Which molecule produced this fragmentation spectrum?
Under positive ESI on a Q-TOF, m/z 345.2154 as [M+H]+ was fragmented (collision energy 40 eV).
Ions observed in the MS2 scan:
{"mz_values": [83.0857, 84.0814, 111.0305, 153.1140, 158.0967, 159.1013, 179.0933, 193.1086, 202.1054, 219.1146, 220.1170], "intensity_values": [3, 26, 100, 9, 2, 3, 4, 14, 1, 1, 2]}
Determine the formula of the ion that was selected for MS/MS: C16H25N8O+
What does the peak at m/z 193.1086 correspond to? C9H13N4O+
Neutral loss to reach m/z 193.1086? C7H12N4
Fingerprint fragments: 84.0814 = tetrahydropyridinium (piperidine type)
Which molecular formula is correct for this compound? C16H24N8O
Q: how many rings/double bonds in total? 9
Structure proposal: O=C(Nc1ncn(C2CCCCC2)n1)N1CCCC(n2cncn2)C1
